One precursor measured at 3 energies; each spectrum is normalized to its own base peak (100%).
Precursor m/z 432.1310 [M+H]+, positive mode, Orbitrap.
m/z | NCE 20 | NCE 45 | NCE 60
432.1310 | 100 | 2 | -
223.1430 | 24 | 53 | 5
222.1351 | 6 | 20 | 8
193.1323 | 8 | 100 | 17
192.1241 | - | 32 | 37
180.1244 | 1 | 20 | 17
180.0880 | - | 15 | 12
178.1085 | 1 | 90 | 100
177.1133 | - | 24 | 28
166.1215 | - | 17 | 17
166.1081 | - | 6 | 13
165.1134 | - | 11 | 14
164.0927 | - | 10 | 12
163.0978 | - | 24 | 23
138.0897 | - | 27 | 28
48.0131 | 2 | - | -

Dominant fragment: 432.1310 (C17H21F3N5O3S+) at low energy, 178.1085 (C8H12N5+) at high energy.
1. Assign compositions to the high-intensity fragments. 222.1351 C10H16N5O+, 193.1323 C9H15N5+, 192.1241 C9H14N5+, 180.1244 C8H14N5+, 178.1085 C8H12N5+, 177.1133 C9H13N4+, 166.1081 C7H12N5+, 165.1134 C8H13N4+
2. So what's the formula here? C17H20F3N5O3S
3. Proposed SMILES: CN(C)c1nc(N2CCOCC2)ncc1NS(=O)(=O)c1cccc(C(F)(F)F)c1
